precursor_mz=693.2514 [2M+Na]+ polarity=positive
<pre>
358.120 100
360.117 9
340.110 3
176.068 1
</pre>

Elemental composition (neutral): C16H21N3O3S. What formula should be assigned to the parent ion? C32H42N6NaO6S2+. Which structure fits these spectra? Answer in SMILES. O=C(N)CSc1ccccc1NC(=O)CN1CCCCCC1=O. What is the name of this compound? 2-({2-[2-(2-oxoazepan-1-yl)acetamido]phenyl}sulfanyl)acetamide. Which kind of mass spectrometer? Bruker timsTOF Pro 2. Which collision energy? 20/40/60 eV combined. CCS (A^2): 247.3.
